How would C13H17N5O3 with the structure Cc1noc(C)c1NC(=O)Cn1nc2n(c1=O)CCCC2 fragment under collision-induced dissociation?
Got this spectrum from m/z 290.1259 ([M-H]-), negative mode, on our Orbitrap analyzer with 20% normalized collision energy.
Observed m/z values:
tall: 138.0432; 111.0562 [C5H7N2O-]; 290.1260 [C13H16N5O3-]; 138.0671 [C6H8N3O-]
medium: 41.9982 [CNO-]; 125.0355 [C5H5N2O2-]; 249.0992 [C11H13N4O3-]; 83.0248; 179.0937 [C8H11N4O-]; 180.0777 [C8H10N3O2-]; 98.0245; 193.0490; 151.0512 [C7H7N2O2-]; 110.0246 [C5H4NO2-]
short: 207.0884; 152.0826 [C7H10N3O-]
